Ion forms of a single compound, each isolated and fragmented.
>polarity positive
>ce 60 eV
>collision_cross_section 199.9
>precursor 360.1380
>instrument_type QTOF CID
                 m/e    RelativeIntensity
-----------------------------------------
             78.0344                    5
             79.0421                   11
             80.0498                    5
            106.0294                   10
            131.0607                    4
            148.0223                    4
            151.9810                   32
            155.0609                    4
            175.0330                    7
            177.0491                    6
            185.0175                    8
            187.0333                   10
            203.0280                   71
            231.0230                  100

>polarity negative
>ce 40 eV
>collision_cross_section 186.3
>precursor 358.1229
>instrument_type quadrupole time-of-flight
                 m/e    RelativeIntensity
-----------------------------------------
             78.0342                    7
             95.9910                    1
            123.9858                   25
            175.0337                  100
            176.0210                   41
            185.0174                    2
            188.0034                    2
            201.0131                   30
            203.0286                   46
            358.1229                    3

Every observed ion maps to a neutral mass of 359.1307 from 360.1380 as [M+H]+, 359.1302 from 358.1229 as [M-H]-.
{"formula": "C18H21N3O3S", "fragments": "from the [M-H]- precursor, 203.0286 C10H7N2OS-, 201.0131 C10H5N2OS-, 175.0337 C9H7N2S-, 123.9858 C5H2NOS-, 78.0342 C5H4N-", "smiles": "CC1(C)CC(NC(=O)c2sccc2NC(=O)c2ccncc2)CCO1"}
